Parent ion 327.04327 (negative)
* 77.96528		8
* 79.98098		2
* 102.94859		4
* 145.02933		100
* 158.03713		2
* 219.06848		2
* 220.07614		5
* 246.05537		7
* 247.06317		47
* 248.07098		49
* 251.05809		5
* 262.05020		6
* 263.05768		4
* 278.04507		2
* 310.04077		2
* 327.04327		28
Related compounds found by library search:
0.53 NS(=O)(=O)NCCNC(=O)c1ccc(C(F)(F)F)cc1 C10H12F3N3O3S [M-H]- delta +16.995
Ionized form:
[M-H]-
Candidate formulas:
C15H15F2O2PS (+2.1 ppm), C8H11ClF2N6O4 (+2.2 ppm), C11H10ClF5N4 (-2.6 ppm), C12H5F5N6 (+2.9 ppm), C16H12N2O4S (-3.8 ppm); 49 CHNOPSFCl formulas within 5 ppm
Which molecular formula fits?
C16H12N2O4S
Assigned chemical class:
Naphthoquinones
Structural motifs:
ketone, aniline nitrogen, sulfonamide, benzene ring
Elucidated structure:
NS(=O)(=O)c1ccc(NC2=CC(=O)c3ccccc3C2=O)cc1
Which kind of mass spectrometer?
Orbitrap ID-X
CE:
NCE 45%
